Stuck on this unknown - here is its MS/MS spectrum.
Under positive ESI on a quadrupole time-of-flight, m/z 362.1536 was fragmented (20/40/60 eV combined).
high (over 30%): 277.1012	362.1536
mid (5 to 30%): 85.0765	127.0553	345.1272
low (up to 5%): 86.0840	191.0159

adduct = [M+H]+
neutral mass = 361.1460
fragments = 345.1272 C18H21N2O3S+, 277.1012 C14H17N2O2S+, 127.0553 C10H7+, 86.0840 C4H10N2+, 85.0765 C4H9N2+
neutral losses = H3N (ammonia) to 345.1272
formula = C18H23N3O3S
smiles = CC(C)(N)C(=O)N1CCN(S(=O)(=O)c2ccc3ccccc3c2)CC1
